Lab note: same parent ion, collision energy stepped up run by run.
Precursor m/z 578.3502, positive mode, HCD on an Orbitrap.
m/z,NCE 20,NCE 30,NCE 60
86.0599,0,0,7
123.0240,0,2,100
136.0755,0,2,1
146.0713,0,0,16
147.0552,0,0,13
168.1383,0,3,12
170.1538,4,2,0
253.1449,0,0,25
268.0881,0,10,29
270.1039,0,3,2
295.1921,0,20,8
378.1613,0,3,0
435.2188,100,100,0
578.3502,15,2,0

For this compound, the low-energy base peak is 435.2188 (C25H28FN4O2+) and the high-energy base peak is 123.0240 (C7H4FO+).
{"adduct": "[M+H]+", "fragments": "435.2188 C25H28FN4O2+; 295.1921 C18H23N4+; 268.0881 C15H11FN3O+; 168.1383 C10H18NO+; 123.0240 C7H4FO+", "formula": "C33H44FN5O3", "name": "Belizatinib", "smiles": "CC(C)NC(=O)C1CCC(n2c(NC(=O)c3ccc(F)cc3)nc3ccc(CN4CCC(C(C)(C)O)CC4)cc32)CC1"}
